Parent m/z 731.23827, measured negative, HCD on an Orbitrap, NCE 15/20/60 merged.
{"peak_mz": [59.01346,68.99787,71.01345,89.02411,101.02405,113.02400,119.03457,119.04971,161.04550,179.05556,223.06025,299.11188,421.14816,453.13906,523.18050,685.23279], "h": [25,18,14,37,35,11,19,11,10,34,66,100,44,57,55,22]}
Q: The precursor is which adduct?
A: [M+HCOO]-
Q: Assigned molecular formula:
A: C31H42O17
Q: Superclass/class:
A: Lipids and lipid-like molecules / Saccharolipids
Q: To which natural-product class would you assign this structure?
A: Terpenoids; Monoterpenoids; Secoiridoid monoterpenoids
Q: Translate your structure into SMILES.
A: CC=C1C(OC2OC(CO)C(O)C(O)C2O)OC=C(C(=O)OC)C1CC(=O)OCC1OC(OCCc2ccc(O)cc2)C(O)C(O)C1O
Q: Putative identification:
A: Nuezhenide
